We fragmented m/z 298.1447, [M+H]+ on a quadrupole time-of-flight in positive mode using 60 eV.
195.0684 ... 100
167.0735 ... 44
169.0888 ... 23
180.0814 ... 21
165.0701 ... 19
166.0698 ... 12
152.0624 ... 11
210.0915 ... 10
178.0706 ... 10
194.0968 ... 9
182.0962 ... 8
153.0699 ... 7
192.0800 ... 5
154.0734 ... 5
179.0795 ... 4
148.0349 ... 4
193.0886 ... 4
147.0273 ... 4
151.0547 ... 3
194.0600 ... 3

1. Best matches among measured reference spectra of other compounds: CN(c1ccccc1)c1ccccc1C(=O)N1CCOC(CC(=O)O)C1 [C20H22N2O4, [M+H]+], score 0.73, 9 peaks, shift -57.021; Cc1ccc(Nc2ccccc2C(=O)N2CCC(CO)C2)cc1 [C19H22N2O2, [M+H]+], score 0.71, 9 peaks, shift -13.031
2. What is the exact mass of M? 297.1365
3. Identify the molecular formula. C18H19NO3
4. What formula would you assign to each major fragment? 195.0684 C13H9NO+; 180.0814 C13H10N+; 169.0888 C12H11N+; 167.0735 C12H9N+; 165.0701 C13H9+
5. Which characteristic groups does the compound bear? ester; amide; methoxy; benzene ring
6. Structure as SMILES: C(CC(=O)OC)C(=O)N(C)c1ccccc1-c1ccccc1
